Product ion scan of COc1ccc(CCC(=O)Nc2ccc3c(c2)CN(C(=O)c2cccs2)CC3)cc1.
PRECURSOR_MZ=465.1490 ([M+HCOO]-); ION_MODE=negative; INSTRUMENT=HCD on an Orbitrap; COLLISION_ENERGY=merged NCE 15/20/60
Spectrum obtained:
strong (>30%): 119.0495 [C8H7O-] 419.1436
medium (5-30%): 44.9977 82.9955 [C4H3S-] 257.0743 [C14H13N2OS-]
weak (<5%): 41.9980 [CNO-] 118.0656 [C8H8N-] 280.1331 [C18H18NO2-]
